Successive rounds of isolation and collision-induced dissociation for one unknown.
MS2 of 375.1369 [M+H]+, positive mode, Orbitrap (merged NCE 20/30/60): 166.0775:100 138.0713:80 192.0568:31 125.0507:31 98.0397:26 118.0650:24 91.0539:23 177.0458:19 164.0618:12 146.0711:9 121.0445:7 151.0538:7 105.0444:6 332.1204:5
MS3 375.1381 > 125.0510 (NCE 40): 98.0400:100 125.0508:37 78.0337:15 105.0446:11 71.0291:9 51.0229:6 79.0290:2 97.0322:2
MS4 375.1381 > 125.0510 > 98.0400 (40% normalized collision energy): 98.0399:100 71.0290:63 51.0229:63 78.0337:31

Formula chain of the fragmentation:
C17H17F2N6O2+ -(C11H11FN4O2)-> C6H6FN2+ -(CHN)-> C5H5FN+
Proposed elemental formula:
C17H16F2N6O2
Tentative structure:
Cc1nnnn1-c1cc(NC(=O)NCC(O)c2ccc(F)cc2)ccc1F
